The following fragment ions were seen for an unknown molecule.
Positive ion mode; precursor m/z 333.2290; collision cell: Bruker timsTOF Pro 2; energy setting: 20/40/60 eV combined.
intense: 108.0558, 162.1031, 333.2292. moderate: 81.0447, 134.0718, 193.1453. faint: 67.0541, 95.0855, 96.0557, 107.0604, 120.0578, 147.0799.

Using [M+H]+, the arithmetic 333.2290 - 1.0073 gives 332.2217 Da for M.
Mass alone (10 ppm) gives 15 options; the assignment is C18H28N4O2, error +1.5 ppm, RDBE 7.
Subformula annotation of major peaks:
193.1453 C10H17N4+, loss of C8H12O2
162.1031 C9H12N3+, loss of C9H17NO2
134.0718 C7H8N3+, loss of C11H21NO2
108.0558 C5H6N3+, loss of C13H23NO2
95.0855 C7H11+, loss of C11H18N4O2
81.0447 C4H5N2+, loss of C14H24N2O2
Each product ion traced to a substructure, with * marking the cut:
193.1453 *N(C)C1CCN(c2cccnn2)CC1
162.1031 *C1CCN(c2cccnn2)CC1
95.0855 *C(*)C1CCCCC1
81.0447 *c1cccnn1
Our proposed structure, CN(C(=O)C(O)C1CCCCC1)C1CCN(c2cccnn2)CC1, matches the formula C18H28N4O2.
